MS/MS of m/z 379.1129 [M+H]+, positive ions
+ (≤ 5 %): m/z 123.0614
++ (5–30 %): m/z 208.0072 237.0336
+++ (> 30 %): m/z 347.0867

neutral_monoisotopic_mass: 378.1050. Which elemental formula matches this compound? C18H19FN2O4S. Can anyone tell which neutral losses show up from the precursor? CH4O (methanol) to 347.0867. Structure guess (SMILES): COCc1cc(CNS(=O)(=O)c2ccc3c(c2)C(=O)NCC3)ccc1F. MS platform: Bruker timsTOF Pro 2. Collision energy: 20 eV. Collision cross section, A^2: 174.3.
